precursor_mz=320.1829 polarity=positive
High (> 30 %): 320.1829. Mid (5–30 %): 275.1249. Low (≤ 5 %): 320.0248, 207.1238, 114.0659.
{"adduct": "[M+H]+", "formula": "C14H21N7O2", "precursor_ion": "C14H22N7O2+", "fragments": "275.1249 C12H15N6O2+", "neutral_losses": "C2H7N (dimethylamine or ethylamine) to 275.1249", "smiles": "CCCOc1ccc(Oc2nc(NCC)nc(N(C)C)n2)nn1", "instrument": "Orbitrap ID-X", "collision_energy": "NCE 20%"}
